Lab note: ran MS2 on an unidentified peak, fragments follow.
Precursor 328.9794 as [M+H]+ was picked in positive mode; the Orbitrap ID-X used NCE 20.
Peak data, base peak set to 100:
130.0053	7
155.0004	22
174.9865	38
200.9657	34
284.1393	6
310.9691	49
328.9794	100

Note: [M+H]+ assumed; M = 328.9794 - 1.0073 = 327.9721 Da.
Allowing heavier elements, C11H10BrClN4O fits at -1.6 ppm (RDBE 8).
Consistent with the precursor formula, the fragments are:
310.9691 C11H9BrClN4+, loss of water (H2O)
200.9657 C6H6BrN2O+, loss of C5H5ClN2
174.9865 C5H8BrN2+, loss of C6H3ClN2O
155.0004 C6H4ClN2O+, loss of C5H7BrN2
Annotation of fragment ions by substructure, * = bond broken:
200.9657 *C(=O)c1c(Br)cnn1CC
174.9865 *c1c(Br)cnn1CC
155.0004 *C(=O)Nc1ccc(Cl)cn1
Assigned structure Clc1ccc(NC(=O)c2c(Br)cnn2CC)nc1; molecular formula C11H10BrClN4O.
